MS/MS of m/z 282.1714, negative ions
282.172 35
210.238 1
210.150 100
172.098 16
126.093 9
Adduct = [M-H]-
Formula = C15H25NO4
Groups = carboxylic acid; amide
Smiles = O=C(O)CCN(CC1CCCO1)C(=O)C1CCCCC1
Instrument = Bruker timsTOF Pro 2
Collision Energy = 20 eV
Ccs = 174.2
